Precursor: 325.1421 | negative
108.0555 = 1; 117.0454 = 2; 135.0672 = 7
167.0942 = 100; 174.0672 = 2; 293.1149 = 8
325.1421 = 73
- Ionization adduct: [M-H]-
- Theoretical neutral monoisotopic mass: 326.1491
- Which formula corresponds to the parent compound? C16H18N6O2
- What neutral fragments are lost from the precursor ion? CH4O (methanol) to 293.1149
- Canonical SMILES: COC1CC(c2ncn[nH]2)N(C(=O)Cn2ncc3ccccc32)C1
- Library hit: 2-(1H-indazol-1-yl)-1-[(2S,4R)-4-methoxy-2-(1H-1,2,4-triazol-5-yl)pyrrolidin-1-yl]ethan-1-one
- Which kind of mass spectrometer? Bruker timsTOF Pro 2
- Which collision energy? 20 eV
- Collision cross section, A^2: 189.3
